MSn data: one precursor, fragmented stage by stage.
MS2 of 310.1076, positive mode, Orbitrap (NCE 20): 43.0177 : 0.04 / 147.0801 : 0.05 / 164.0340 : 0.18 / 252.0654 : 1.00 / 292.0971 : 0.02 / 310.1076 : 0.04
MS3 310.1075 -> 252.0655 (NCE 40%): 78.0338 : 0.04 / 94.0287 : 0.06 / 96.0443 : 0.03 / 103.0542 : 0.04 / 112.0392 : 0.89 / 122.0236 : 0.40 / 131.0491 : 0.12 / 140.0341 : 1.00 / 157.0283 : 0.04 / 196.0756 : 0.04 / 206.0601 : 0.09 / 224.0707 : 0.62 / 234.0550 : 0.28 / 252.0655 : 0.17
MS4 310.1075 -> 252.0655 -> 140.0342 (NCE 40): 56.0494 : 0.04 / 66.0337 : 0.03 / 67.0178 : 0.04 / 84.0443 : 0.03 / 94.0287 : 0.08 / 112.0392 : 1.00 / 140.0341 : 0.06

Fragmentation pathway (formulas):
C18H16NO4+ -(C3H6O)-> C15H10NO3+
Which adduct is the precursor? [M+H]+
What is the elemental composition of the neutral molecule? C18H15NO4
Structure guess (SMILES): CC(=O)CC(c1ccccc1)c1c(O)c2ncccc2oc1=O
